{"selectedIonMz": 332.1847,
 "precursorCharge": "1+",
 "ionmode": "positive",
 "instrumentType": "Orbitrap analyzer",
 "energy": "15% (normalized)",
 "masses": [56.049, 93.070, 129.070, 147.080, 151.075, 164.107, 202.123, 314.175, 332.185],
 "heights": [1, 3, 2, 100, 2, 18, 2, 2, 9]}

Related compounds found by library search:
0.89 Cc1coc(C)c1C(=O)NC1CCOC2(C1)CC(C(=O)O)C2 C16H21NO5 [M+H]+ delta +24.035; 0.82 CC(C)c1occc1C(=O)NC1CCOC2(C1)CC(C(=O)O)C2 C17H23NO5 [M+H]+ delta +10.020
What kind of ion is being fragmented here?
[M+H]+
State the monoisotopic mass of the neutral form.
331.1784
Neutral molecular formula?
C19H25NO4
What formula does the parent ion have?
C19H26NO4+
Translate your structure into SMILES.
CC(C)c1ccccc1C(=O)NC1CCOC2(C1)CC(C(=O)O)C2
